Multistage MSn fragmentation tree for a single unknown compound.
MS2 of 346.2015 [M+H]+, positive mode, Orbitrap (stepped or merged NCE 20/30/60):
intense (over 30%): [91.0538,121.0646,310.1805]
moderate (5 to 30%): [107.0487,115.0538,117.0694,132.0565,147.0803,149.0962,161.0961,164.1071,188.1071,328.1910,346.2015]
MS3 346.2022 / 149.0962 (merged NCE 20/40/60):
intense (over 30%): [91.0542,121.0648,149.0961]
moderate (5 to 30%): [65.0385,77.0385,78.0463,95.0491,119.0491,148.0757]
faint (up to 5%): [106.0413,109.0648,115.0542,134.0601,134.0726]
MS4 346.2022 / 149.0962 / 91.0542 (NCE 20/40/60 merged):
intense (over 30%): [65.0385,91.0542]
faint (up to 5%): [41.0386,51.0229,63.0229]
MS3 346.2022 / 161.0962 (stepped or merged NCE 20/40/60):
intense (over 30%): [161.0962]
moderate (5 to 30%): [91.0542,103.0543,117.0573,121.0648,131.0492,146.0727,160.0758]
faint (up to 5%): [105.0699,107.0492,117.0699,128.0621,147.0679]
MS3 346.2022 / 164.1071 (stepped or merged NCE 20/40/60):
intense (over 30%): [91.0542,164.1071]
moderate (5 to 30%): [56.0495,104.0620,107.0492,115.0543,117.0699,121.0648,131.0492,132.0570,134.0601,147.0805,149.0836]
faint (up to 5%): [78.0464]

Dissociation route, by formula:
C20H28NO4+, minus C10H15NO3 gives C10H13O+, minus C3H6O gives C7H7+
C20H28NO4+, minus C9H15NO3 gives C11H13O+
C20H28NO4+, minus C10H14O3 gives C10H14NO+
Formula: C20H27NO4
Smiles: COc1ccc(C(O)C(C)NC(C)C(O)c2ccc(OC)cc2)cc1
